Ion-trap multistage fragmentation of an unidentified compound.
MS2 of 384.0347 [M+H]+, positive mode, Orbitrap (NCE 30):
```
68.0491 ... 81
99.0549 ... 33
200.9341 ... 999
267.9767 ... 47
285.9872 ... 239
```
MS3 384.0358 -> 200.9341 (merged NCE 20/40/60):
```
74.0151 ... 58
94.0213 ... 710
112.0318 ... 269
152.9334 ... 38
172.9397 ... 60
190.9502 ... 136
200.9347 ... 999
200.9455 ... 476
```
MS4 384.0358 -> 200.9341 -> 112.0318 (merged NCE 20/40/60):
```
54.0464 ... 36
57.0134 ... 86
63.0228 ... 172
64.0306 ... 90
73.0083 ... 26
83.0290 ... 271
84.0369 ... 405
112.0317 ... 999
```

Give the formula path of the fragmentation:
C15H16BrFN3O3+ -(C8H13N3O2)-> C7H3BrFO+
- Provide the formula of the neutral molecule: C15H15BrFN3O3
- Which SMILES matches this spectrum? CCc1nnc(C2CC(O)CN2C(=O)c2cc(F)cc(Br)c2)o1
